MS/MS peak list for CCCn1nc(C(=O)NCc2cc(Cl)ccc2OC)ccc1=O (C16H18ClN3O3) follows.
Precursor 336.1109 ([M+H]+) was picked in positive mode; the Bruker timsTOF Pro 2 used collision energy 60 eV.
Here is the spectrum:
125.016 100
89.039 30
99.000 14
91.055 10
155.027 4
CCS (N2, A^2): 185.6
